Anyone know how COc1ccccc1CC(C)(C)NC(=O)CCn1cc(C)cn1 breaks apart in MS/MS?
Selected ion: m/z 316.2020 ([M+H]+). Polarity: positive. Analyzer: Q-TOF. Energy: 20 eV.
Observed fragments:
163.1124|100 "C11H15O+"; 137.0718|84 "C7H9N2O+"; 154.0981|76 "C7H12N3O+"; 316.2034|56 "C18H26N3O2+"; 121.0655|37 "C8H9O+"; 83.0618|16 "C4H7N2+"; 234.1498|11 "C14H20NO2+"
